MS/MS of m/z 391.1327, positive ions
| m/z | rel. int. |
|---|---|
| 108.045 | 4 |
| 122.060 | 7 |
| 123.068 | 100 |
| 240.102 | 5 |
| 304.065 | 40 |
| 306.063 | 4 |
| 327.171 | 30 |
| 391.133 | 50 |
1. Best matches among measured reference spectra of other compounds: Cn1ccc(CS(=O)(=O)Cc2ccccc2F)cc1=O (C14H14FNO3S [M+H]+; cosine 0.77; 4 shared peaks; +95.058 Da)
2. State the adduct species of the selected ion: [M+H]+
3. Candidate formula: C19H22N2O5S
4. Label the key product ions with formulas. 304.065 C15H14NO4S+; 123.068 C7H9NO+; 122.060 C7H8NO+; 108.045 C6H6NO+
5. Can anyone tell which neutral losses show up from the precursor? C4H9NO (morpholine) to 304.065
6. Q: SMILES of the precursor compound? COc1ccc(NS(=O)(=O)c2cc(C(=O)N3CCOCC3)ccc2C)cc1
7. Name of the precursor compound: N-(4-methoxyphenyl)-2-methyl-5-(morpholine-4-carbonyl)benzene-1-sulfonamide
8. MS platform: Bruker timsTOF Pro 2
9. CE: 20 eV
10. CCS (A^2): 186.7
